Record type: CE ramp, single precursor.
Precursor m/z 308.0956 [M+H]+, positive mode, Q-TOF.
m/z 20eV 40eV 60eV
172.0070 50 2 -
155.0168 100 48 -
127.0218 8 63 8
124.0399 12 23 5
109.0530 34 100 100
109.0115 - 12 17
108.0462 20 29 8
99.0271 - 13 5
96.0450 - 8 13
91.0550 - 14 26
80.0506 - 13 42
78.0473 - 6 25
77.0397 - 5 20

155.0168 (C7H7O2S+) dominates at low energy and 109.0530 (C6H7NO+) at high energy.
Exercise: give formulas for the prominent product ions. 172.0070 C6H6NO3S+; 155.0168 C7H7O2S+; 127.0218 C6H7OS+; 109.0530 C6H7NO+; 109.0115 C6H5S+; 91.0550 C7H7+; 80.0506 C5H6N+; 78.0473 C6H6+
Predicted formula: C15H17NO4S
Suggested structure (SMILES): CCOc1ccc(C)cc1S(=O)(=O)Nc1cccc(O)c1
